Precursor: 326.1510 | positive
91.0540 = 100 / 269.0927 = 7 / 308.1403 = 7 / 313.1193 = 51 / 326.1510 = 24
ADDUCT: [M+H]+
CANDIDATE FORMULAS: C11H25ClN5O2P (+0.9 ppm), C15H26ClF2NS (-1.6 ppm), C18H19N3O3 (+3.3 ppm); 17 CHNOPSFCl formulas within 5 ppm
FORMULA: C18H19N3O3
NEUTRAL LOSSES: H2O (water) to 308.1403
DIAGNOSTIC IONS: 91.0540 = benzyl/tropylium
RDBE: 11
CLASS: Pyridines and derivatives / Pyridinecarboxylic acids and derivatives
SMILES: N(C)C(=O)c1cc(C(=O)NC2CC2)cn(Cc2ccccc2)c1=O
INSTRUMENT: Orbitrap ID-X
COLLISION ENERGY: 20% (normalized)
